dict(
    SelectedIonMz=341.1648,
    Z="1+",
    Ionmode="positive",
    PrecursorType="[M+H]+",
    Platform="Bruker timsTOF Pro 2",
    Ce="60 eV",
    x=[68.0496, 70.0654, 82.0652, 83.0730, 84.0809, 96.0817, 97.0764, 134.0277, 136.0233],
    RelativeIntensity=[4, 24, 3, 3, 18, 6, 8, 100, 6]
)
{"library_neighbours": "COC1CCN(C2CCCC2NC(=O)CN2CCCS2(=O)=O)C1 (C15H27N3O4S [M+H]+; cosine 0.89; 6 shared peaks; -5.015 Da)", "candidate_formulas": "C15H30ClO4P (+1.5 ppm), C15H24N4O3S (+1.8 ppm), C14H29ClN2O3S (-3.6 ppm), C10H25ClN8OS (+4.3 ppm); 46 CHNOPSFCl formulas within 10 ppm", "formula": "C15H24N4O3S", "precursor_ion": "C15H25N4O3S+", "fragments": "134.0277 C4H8NO2S+, 97.0764 C5H9N2+, 96.0817 C6H10N+, 84.0809 C5H10N+, 83.0730 C5H9N+, 82.0652 C5H8N+, 70.0654 C4H8N+, 68.0496 C4H6N+", "smiles": "Cc1cc(C)n(C2CCCN(C(=O)CN3CCCS3(=O)=O)C2)n1"}
